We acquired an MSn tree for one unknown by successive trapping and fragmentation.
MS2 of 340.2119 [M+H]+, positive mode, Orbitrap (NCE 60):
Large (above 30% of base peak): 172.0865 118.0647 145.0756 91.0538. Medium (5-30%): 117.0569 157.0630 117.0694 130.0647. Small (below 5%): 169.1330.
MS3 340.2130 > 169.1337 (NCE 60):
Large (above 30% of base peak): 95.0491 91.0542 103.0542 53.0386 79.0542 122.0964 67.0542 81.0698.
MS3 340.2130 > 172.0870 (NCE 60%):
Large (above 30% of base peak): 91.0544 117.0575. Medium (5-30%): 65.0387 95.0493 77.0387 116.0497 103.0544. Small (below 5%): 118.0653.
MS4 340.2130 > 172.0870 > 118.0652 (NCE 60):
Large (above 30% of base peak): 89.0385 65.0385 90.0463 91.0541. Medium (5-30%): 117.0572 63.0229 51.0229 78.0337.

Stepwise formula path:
C19H26N5O+ -(C10H9N3)-> C9H17N2O+
C19H26N5O+ -(C9H16N2O)-> C10H10N3+ -(C2H2N2)-> C8H8N+
{"formula": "C19H25N5O", "smiles": "CC(NCCCC1(C#N)CCOCC1)c1ccc(-n2cncn2)cc1"}
